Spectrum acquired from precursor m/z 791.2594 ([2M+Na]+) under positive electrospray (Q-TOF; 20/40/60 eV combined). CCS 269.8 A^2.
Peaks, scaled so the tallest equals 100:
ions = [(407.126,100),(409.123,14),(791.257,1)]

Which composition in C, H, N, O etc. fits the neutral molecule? C20H21ClN4O2. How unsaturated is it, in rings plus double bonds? 12.
